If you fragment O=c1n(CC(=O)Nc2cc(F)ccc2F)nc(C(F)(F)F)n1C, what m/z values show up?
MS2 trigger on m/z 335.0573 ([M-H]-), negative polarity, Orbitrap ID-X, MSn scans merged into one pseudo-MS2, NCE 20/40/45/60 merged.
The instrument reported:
-----
41.9983 | 13% (CNO-)
50.0035 | 3%
68.9956 | 4% (CF3-)
70.9938 | 3%
74.0036 | 4%
85.0401 | 3%
86.0036 | 2% (C6N-)
88.0193 | 17% (C6H2N-)
108.0256 | 5% (C6H3FN-)
116.0144 | 2% (C7H2NO-)
128.0315 | 14% (C6H4F2N-)
136.0203 | 40% (C7H3FNO-)
150.9996 | 24% (C8HF2O-)
154.0107 | 7% (C7H2F2NO-)
166.0230 | 100% (C4H3F3N3O-)
183.0366 | 2%
210.0242 | 3%
220.0517 | 5%
335.0562 | 35% (C12H8F5N4O2-)
-----
